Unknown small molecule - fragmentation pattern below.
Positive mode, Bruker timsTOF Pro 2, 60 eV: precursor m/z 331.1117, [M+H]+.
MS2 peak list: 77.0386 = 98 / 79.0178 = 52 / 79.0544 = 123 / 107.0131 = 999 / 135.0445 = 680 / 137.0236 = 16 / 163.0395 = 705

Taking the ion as [M+H]+, the neutral mass is 331.1117 - 1.0073 = 330.1044 Da.
Accurate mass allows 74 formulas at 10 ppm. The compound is C17H18N2O3S (+1.8 ppm, 10 rings plus double bonds).
The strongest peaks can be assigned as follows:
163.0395 C9H7O3+, loss of C8H12N2S
135.0445 C8H7O2+, loss of C9H12N2OS
107.0131 C6H3O2+, loss of C11H16N2OS
79.0544 C6H7+, loss of C11H12N2O3S
79.0178 C5H3O+, loss of C12H16N2O2S
77.0386 C6H5+, loss of C11H14N2O3S; phenyl
Pretty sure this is 1-(2,3-dihydro-1,4-benzodioxine-6-carbonyl)-2-(1,3-thiazol-2-yl)piperidine, C17H18N2O3S, SMILES O=C(c1ccc2c(c1)OCCO2)N1CCCCC1c1nccs1.
Configuration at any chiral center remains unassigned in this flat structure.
